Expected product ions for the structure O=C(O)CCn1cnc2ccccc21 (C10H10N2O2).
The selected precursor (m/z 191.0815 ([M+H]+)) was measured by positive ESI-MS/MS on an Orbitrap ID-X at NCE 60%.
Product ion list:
Moderate, 5-30%: 45.0333 [C2H5O+] / 65.0383 / 73.0281 [C3H5O2+] / 104.0492 / 118.0523 [C7H6N2+]
Intense, >30%: 92.0492 / 119.0601 [C7H7N2+] / 131.0601 [C8H7N2+]
